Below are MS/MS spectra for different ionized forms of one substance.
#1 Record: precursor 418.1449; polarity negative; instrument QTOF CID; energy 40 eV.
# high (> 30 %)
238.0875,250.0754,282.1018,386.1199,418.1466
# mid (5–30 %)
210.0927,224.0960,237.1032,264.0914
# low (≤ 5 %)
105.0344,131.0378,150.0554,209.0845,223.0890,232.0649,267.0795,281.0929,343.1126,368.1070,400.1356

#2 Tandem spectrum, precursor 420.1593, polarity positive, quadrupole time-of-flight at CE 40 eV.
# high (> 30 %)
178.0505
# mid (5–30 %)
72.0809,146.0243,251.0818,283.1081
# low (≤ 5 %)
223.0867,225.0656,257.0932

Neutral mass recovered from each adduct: 419.1522 from 418.1449 as [M-H]-, 419.1520 from 420.1593 as [M+H]+.
- Suggest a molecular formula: C20H25N3O5S
- For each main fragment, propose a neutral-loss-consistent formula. from the [M+H]+ precursor, 283.1081 C16H15N2O3+; 251.0818 C15H11N2O2+; 178.0505 C9H8NO3+; 146.0243 C8H4NO2+; 72.0809 C4H10N+
- Molecular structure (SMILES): CCN(CC)S(=O)(=O)c1ccc(C)c(NC(=O)c2ccc(NC(=O)OC)cc2)c1
